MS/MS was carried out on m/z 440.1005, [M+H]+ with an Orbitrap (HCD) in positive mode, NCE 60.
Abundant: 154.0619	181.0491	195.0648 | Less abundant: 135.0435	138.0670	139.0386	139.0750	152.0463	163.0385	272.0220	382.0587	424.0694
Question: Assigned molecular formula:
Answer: C22H18ClN3O5
Question: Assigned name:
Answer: N-(4-chloro-3-[1,3]oxazolo[4,5-b]pyridin-2-ylphenyl)-3,4,5-trimethoxybenzamide
Question: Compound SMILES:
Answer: c12cccnc1nc(-c1cc(NC(=O)c3cc(OC)c(OC)c(OC)c3)ccc1Cl)o2
